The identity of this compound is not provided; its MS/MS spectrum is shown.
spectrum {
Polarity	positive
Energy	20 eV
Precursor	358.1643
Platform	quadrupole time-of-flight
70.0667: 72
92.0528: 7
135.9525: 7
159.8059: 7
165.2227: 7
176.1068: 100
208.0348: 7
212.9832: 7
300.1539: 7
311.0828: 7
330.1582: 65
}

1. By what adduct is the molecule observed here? [M+Na]+
2. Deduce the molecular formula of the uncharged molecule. C19H21N5O
3. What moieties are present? benzene ring
4. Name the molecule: 4-[1-(4-methylphenyl)-1H-1,2,3,4-tetrazol-5-yl]-2-phenyl-1,4-oxazepane
5. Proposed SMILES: Cc1ccc(-n2nnnc2N2CCCOC(c3ccccc3)C2)cc1
